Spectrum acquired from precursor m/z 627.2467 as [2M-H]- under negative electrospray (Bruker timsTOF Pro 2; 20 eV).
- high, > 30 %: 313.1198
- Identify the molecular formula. C17H18N2O4
- Identify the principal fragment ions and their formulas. 313.1198 C17H17N2O4-
